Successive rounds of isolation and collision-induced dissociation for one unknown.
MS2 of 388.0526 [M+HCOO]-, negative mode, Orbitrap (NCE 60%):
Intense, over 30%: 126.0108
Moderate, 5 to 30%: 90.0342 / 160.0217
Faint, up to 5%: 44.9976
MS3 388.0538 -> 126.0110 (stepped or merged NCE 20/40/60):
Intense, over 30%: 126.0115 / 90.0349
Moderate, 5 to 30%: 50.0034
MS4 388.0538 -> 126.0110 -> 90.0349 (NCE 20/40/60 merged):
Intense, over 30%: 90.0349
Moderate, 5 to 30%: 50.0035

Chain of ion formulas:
C18H15ClN3O3S- -(C12H10N2O3S)-> C6H5ClN- -(ClH)-> C6H4N-
Q: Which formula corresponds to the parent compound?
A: C17H14ClN3OS
Q: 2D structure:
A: O=C(NCc1ccnc(-c2cccs2)c1)Nc1ccccc1Cl
